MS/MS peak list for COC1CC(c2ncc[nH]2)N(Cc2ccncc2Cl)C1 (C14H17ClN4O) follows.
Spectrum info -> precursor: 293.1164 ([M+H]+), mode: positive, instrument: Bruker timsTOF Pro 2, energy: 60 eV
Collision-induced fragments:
67.043=2%
72.985=6%
90.034=26%
91.042=12%
99.000=25%
126.011=100%
157.076=2%
193.053=10%
CCS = 159.2
